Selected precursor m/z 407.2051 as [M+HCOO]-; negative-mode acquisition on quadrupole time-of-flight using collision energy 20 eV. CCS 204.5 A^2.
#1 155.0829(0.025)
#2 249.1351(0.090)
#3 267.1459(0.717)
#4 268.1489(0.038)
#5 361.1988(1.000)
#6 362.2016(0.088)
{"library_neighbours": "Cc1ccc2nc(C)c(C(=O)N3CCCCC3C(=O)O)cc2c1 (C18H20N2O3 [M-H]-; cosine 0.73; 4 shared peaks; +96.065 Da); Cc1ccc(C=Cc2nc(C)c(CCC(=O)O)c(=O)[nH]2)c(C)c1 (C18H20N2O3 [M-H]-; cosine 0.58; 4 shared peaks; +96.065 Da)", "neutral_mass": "362.2066", "formula": "C17H26N6O3", "fragments": "361.1988 C17H25N6O3-, 267.1459 C12H19N4O3-, 249.1351 C12H17N4O2-", "smiles": "Cc1n[nH]cc1CNC(=O)NC(c1nc(C(C)C)no1)C1CCOCC1", "name": "3-[(3-methyl-1H-pyrazol-4-yl)methyl]-1-[(oxan-4-yl)[3-(propan-2-yl)-1,2,4-oxadiazol-5-yl]methyl]urea"}
